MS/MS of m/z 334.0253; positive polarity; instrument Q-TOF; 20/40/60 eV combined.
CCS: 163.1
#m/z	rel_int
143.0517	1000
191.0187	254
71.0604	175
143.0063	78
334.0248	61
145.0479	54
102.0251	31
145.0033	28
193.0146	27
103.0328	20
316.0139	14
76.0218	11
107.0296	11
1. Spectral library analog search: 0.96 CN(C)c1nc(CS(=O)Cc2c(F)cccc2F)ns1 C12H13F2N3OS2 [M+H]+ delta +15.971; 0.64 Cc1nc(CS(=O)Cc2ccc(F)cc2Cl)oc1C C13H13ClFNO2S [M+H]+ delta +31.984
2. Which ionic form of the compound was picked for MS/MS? [M+H]+
3. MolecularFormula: C12H13ClFN3OS2
4. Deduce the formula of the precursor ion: C12H14ClFN3OS2+
5. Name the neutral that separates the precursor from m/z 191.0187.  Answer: C7H5ClF
6. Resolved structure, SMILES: CN(C)c1nc(CS(=O)Cc2c(F)cccc2Cl)ns1
